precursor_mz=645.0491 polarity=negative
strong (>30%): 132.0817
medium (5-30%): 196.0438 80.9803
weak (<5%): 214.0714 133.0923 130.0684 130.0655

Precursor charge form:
[2M-H]-
What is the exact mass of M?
323.0286
Anyone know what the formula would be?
C14H13NO4S2
For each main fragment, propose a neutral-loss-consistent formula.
196.0438 C9H10NO2S-; 132.0817 C9H10N-; 80.9803 C4HS-
Translate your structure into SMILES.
CC1CN(S(=O)(=O)c2cc(C(=O)O)cs2)c2ccccc21
Which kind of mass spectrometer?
Bruker timsTOF Pro 2
Which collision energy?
60 eV
Collision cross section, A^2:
229.4
